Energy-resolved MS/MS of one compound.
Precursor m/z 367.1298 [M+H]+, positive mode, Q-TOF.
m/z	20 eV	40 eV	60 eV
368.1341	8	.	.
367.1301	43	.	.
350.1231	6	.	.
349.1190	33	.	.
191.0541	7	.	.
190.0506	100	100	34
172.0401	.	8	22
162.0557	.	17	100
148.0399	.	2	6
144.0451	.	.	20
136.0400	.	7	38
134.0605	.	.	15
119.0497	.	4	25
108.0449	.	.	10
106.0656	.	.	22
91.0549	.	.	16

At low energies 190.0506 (C10H8NO3+) dominates the spectrum; 162.0557 (C9H8NO2+) does so at high energies.
Formula	C20H18N2O5
Smiles	c1ccc2c(c1C(=O)N1CCc3cccc(C(=O)O)c3C1)OC(C)C(=O)N2
